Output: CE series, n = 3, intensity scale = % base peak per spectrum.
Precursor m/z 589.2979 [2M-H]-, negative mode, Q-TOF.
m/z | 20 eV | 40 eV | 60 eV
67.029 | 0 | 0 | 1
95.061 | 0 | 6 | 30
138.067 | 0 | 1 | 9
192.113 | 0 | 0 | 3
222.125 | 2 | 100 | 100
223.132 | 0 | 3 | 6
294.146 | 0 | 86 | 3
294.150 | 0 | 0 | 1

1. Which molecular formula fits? C14H21N3O4
2. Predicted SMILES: CCn1cc(C(=O)N(CCC(=O)O)CC2CCCO2)cn1
3. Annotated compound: 3-[1-(1-ethyl-1H-pyrazol-4-yl)-N-[(oxolan-2-yl)methyl]formamido]propanoic acid
